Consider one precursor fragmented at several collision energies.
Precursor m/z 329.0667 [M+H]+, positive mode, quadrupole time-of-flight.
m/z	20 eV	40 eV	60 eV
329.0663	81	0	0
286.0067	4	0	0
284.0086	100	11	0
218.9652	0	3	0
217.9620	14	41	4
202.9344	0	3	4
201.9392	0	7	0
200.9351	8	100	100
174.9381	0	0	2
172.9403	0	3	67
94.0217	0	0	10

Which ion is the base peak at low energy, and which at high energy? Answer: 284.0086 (C12H12BrFNO+) and 200.9351 (C7H3BrFO+), respectively.
fragments: 284.0086 C12H12BrFNO+, 217.9620 C7H6BrFNO+, 200.9351 C7H3BrFO+, 172.9403 C6H3BrF+
formula: C14H18BrFN2O
smiles: Brc1ccc(F)c(C(=O)NC2CCCC2N(C)C)c1
